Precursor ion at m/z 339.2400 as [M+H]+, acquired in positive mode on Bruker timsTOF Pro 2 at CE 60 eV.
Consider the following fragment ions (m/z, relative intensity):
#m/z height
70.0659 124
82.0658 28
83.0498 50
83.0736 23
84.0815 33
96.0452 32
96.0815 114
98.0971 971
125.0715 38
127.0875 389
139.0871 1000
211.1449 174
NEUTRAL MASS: 338.2318
PRECURSOR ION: C17H31N4O3+
FRAGMENTS: 211.1449 C11H19N2O2+, 139.0871 C7H11N2O+, 127.0875 C6H11N2O+, 125.0715 C6H9N2O+, 98.0971 C6H12N+, 96.0815 C6H10N+, 83.0498 C5H7O+, 70.0659 C4H8N+
DIAGNOSTIC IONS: 84.0815 = tetrahydropyridinium (piperidine type)
FORMULA: C17H30N4O3
RDBE: 5
GROUPS: lactam; tertiary amine; urea; piperidine
SMILES: CN1CCCN(C(=O)NC2CCN(CC3CCOC3)CC2)CC1=O
NAME: 4-methyl-3-oxo-N-{1-[(oxolan-3-yl)methyl]piperidin-4-yl}-1,4-diazepane-1-carboxamide
